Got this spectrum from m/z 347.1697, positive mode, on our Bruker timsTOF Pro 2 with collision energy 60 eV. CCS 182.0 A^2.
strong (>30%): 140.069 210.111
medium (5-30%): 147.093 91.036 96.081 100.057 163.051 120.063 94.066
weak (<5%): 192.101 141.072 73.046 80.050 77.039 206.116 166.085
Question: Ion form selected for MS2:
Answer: [M+H]+
Question: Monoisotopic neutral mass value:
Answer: 346.1617
Question: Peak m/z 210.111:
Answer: C9H15F3NO+
Question: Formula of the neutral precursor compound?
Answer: C15H21F3N4O2
Question: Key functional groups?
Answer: amide, tertiary amine, piperidine, pyrazole, trifluoromethyl
Question: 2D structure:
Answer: NC(=O)c1cc2n(n1)CC1(CCN(CCCC(F)(F)F)CC1)OC2
